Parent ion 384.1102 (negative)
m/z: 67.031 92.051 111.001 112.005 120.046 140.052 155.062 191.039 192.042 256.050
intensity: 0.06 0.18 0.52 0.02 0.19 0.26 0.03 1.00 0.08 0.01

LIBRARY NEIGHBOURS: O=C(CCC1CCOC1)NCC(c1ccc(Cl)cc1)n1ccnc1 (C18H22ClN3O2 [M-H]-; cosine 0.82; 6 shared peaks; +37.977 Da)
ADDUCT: [M-H]-
NEUTRAL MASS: 385.1169
FORMULA: C18H19ClF3N3O
FRAGMENTS: 155.062 C10H7N2-, 140.052 C7H7FNO-, 111.001 C6H4Cl-
SMILES: O=C(NCC(c1ccc(Cl)cc1)n1ccnc1)C1CCCC1C(F)(F)F
INSTRUMENT: Bruker timsTOF Pro 2
COLLISION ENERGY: 40 eV
CCS: 186.0
